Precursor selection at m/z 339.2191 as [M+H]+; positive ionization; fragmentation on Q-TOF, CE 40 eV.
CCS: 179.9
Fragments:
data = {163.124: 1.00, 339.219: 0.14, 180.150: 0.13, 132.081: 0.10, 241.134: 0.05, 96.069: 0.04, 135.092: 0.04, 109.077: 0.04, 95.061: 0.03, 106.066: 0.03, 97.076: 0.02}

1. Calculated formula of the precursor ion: C20H27N4O+
2. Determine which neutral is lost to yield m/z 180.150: C10H9NO
3. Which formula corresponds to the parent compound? C20H26N4O
4. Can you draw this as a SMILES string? N1C(=O)C(N2CCC(Cc3nccn3C)CC2)CCc2ccccc21
5. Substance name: 3-{4-[(1-methyl-1H-imidazol-2-yl)methyl]piperidin-1-yl}-2,3,4,5-tetrahydro-1H-1-benzazepin-2-one
